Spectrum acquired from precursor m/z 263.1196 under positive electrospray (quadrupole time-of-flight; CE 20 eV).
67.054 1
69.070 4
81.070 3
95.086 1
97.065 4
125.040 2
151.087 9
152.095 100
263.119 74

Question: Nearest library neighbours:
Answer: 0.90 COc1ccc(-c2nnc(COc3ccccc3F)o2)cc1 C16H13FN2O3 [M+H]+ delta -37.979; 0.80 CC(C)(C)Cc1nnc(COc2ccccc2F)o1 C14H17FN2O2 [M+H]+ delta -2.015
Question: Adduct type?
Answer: [M+H]+
Question: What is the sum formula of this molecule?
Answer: C14H15FN2O2
Question: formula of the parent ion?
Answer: C14H16FN2O2+
Question: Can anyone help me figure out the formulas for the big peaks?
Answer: 152.095 C8H12N2O+; 151.087 C8H11N2O+; 69.070 C5H9+
Question: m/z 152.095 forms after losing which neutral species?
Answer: C6H4FO
Question: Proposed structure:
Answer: Fc1ccccc1OCc1nnc(C2CCCC2)o1
Question: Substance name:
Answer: 2-cyclopentyl-5-[(2-fluorophenoxy)methyl]-1,3,4-oxadiazole
